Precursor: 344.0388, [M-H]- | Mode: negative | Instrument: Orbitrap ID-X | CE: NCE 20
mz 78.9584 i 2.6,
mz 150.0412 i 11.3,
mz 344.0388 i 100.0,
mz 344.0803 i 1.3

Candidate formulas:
C12H19Cl2FNO3P (-0.8 ppm), C10H17FNO7PS (+3.9 ppm), C10H12N5O7P (-3.9 ppm); 54 CHNOPSFCl formulas within 5 ppm
Candidate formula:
C10H12N5O7P
Propose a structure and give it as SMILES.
NC1=NC(=O)C2N=CN(C3OC4COP(=O)(O)OC4C3O)C2=N1
